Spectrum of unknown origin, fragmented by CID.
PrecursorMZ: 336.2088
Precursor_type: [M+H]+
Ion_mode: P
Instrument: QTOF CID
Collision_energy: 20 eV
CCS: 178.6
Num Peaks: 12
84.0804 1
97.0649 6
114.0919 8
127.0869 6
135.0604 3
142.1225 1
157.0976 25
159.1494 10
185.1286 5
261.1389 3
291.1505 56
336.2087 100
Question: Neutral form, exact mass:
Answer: 335.2009
Question: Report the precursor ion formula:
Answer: C18H27FN3O2+
Question: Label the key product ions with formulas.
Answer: 291.1505 C16H20FN2O2+; 159.1494 C8H19N2O+; 157.0976 C7H13N2O2+; 114.0919 C6H12NO+; 97.0649 C6H9O+
Question: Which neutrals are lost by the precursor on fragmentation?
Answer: C2H7N (dimethylamine or ethylamine) to 291.1505
Question: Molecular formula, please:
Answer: C18H26FN3O2
Question: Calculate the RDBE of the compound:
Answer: 7
Question: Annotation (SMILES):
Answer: CN(C)C1(CNC(=O)NC2CCc3ccc(F)cc32)CCOCC1
